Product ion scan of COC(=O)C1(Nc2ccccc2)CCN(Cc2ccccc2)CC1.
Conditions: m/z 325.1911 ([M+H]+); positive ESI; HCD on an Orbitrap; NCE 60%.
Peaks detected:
strong (>30%): 91.0538 [C7H7+]
medium (5-30%): 81.0331 [C5H5O+] 113.0593 [C6H9O2+]
weak (<5%): 53.0383 [C4H5+] 146.0960 [C10H12N+]
